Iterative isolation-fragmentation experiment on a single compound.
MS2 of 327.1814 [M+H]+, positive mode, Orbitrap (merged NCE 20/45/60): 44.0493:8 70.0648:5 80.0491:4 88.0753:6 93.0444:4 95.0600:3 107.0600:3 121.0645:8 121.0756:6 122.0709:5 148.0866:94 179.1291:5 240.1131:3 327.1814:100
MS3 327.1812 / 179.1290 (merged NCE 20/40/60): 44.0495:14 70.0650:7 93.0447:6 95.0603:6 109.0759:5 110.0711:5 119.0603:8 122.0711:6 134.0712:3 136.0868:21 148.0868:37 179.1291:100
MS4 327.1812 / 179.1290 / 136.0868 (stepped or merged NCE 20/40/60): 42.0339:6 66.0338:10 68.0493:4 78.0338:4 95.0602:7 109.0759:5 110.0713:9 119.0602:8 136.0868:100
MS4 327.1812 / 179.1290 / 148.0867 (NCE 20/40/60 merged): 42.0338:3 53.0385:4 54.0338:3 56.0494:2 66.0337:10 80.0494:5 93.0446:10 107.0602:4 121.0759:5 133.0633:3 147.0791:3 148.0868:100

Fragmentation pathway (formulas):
C18H23N4O2+, minus C9H8O2 gives C9H15N4+, minus C2H5N gives C7H10N3+
C18H23N4O2+, minus C9H8O2 gives C9H15N4+, minus CH5N gives C8H10N3+
Q: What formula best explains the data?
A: C18H22N4O2
Q: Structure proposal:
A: COc1cccc(CC(=O)N(C)C2CN(c3ccc(C)nn3)C2)c1
